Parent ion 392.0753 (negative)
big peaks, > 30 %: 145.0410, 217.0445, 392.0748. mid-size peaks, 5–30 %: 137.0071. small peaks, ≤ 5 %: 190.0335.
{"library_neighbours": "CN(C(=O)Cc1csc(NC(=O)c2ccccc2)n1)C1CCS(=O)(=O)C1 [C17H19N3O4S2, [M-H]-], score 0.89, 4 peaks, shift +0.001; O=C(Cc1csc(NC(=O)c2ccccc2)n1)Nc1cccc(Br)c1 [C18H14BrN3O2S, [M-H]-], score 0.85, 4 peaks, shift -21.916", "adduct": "[M-H]-", "formula": "C17H19N3O4S2", "precursor_ion": "C17H18N3O4S2-", "fragments": "217.0445 C11H9N2OS-; 190.0335 C10H8NOS-", "smiles": "C1CC(C)(NC(=O)Cc2csc(NC(=O)c3ccccc3)n2)CS1(=O)=O", "instrument": "Bruker timsTOF Pro 2", "collision_energy": "stepped 20/40/60 eV", "ccs": "192.7"}
